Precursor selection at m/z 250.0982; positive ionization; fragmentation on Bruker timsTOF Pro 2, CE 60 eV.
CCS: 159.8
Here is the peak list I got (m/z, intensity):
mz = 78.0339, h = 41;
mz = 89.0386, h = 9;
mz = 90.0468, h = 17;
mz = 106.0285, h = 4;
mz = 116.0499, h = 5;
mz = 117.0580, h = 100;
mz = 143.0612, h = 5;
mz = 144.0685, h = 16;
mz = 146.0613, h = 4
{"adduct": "[M+H]+", "neutral_mass": "249.0902", "candidate_formulas": "C15H11N3O (+2.9 ppm), C7H15N5O3S (+5.5 ppm), C10H17FNO3P (-8.4 ppm); 14 CHNOPSFCl formulas within 10 ppm", "formula": "C15H11N3O", "fragments": "144.0685 C9H8N2+, 143.0612 C9H7N2+, 78.0339 C5H4N+", "smiles": "O=C(Nc1cccc2ncccc12)c1cccnc1"}
